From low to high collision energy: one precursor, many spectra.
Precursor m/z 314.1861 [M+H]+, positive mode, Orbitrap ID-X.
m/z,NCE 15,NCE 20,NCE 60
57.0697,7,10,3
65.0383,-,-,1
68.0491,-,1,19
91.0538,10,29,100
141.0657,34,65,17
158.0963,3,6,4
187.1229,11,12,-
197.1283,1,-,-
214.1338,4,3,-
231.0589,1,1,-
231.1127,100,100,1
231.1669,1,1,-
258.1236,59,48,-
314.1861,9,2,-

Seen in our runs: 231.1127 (C13H15N2O2+) tops the low-energy scan, 91.0538 (C7H7+) tops the high-energy scan.
FRAGMENTS	258.1236 C14H16N3O2+, 231.1127 C13H15N2O2+, 187.1229 C12H15N2+, 91.0538 C7H7+, 68.0491 C4H6N+
FORMULA	C18H23N3O2
SMILES	CC(C)(C)OC(=O)N1CC2CC1C(C#N)N2Cc1ccccc1
